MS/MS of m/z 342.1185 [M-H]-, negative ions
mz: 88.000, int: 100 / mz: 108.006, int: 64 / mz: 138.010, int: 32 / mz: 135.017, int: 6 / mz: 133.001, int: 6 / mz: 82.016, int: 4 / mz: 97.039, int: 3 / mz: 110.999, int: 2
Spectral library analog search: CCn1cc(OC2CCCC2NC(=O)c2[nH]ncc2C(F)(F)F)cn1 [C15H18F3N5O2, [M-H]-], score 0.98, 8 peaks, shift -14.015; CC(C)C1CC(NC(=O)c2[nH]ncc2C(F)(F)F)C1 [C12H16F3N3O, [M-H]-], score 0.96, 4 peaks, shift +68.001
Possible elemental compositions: C14H16F3N5O2 (+0.5 ppm), C19H21NO3S (+4.6 ppm), C13H26FNO4S2 (-8.6 ppm); 58 CHNOPSFCl formulas within 10 ppm
Formula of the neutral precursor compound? C14H16F3N5O2
What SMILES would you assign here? FC(F)(F)c1cn[nH]c1C(=O)NC1CCCC1Oc1cnn(C)c1
Instrument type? Bruker timsTOF Pro 2
Collision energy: 60 eV
CCS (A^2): 172.3
